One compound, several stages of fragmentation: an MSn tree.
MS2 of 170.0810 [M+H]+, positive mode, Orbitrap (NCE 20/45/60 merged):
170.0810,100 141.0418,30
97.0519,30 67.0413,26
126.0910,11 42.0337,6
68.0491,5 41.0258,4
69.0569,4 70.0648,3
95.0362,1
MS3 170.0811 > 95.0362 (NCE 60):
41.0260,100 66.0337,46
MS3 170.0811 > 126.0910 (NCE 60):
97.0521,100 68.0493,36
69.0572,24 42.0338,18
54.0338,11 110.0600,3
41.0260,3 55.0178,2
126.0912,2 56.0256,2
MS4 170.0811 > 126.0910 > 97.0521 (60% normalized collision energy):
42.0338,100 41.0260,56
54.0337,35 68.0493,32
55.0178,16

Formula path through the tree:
C8H12NO3+ -(C3H7O2)-> C5H5NO+
C8H12NO3+ -(CO2)-> C7H12NO+ -(C2H5)-> C5H7NO+
1. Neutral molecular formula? C8H11NO3
2. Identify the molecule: 4-methyl-2-propyl-1,3-oxazole-5-carboxylic acid
3. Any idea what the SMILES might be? CCCc1nc(C)c(C(=O)O)o1
